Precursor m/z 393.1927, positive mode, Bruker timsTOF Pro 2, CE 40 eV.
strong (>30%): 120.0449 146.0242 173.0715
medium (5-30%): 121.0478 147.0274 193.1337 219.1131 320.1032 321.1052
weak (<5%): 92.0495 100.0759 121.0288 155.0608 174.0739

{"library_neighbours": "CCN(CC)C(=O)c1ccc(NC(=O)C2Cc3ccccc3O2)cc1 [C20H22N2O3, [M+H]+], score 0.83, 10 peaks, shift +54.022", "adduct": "[M+H]+", "formula": "C22H24N4O3", "precursor_ion": "C22H25N4O3+", "fragments": "173.0715 C10H9N2O+; 146.0242 C8H4NO2+; 120.0449 C7H6NO+", "smiles": "CCN(CC)C(=O)c1ccc(NC(=O)Cc2nn(C)c(=O)c3ccccc23)cc1"}
